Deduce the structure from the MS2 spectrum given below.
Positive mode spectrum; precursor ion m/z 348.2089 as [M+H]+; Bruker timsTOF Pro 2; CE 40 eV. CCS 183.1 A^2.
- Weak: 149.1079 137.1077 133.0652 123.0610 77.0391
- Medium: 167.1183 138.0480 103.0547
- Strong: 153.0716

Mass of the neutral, [M+H]+ basis: 348.2089 - 1.0073 = 347.2016 Da
Mass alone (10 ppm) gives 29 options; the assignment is C19H26FN3O2, error +2.1 ppm, RDBE 8.
Proposed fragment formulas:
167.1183 C9H15N2O+, loss of C10H12FNO
153.0716 C9H10FO+, loss of C10H17N3O
133.0652 C9H9O+, loss of C10H18FN3O
103.0547 C8H7+, loss of C11H20FN3O2
Hence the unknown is CCn1ccnc1C1OCCC1CNC(C)c1ccc(OC)cc1F, corresponding to C19H26FN3O2.
